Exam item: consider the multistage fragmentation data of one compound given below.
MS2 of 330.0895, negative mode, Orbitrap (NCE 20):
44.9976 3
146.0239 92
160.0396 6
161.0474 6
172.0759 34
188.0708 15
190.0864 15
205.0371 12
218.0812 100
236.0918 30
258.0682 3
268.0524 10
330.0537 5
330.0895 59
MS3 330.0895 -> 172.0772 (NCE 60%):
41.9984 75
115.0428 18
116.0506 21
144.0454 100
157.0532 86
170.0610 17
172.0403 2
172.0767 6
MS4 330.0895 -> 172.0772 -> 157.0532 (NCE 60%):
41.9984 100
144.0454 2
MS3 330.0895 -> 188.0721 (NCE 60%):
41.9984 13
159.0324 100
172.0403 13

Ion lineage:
C18H17ClNO3- -(C7H7ClO2)-> C11H10NO- -(CH3)-> C10H7NO-
C18H17ClNO3- -(C7H7ClO)-> C11H10NO2-
Give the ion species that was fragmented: [M-H]-
Which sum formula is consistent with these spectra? C18H18ClNO3
Assigned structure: c1(C(=O)c2ccc(Cl)cc2)ccccc1C(=O)NC(CC)CO
